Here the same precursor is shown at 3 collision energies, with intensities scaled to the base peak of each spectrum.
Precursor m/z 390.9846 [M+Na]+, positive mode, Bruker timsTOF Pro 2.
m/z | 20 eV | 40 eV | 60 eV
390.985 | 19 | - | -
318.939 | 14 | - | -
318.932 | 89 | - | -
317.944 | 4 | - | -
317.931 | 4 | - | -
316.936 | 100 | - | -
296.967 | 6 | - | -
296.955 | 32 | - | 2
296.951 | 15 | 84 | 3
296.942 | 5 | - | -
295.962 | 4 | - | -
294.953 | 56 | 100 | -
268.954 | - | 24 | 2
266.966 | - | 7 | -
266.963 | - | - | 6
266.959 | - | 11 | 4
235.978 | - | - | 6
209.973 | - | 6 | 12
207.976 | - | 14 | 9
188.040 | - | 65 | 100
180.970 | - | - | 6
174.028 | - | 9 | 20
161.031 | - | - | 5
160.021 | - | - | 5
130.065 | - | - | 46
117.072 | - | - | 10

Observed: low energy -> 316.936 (C11H7BrN2NaOS+) base peak; high energy -> 188.040 (C10H8N2S+) base peak.
Question: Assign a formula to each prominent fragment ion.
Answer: 316.936 C11H7BrN2NaOS+, 294.953 C11H8BrN2OS+, 266.959 C10H8BrN2S+, 188.040 C10H8N2S+
Question: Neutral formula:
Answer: C13H13BrN4O2S
Question: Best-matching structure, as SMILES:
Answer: CNC(=O)NC(=O)CSc1nccn1-c1ccc(Br)cc1
